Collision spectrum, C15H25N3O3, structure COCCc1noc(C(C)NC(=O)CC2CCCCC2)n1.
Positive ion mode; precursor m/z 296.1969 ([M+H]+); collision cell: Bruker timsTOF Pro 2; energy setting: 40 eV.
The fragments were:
strong (>30%): 97.102 [C7H13+]
medium (5-30%): 69.070 [C5H9+] 129.066 [C5H9N2O2+] 125.096 [C8H13O+] 83.085 [C6H11+]
weak (<5%): 84.045 [C4H6NO+] 97.040 [C4H5N2O+]
CCS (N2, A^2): 172.0
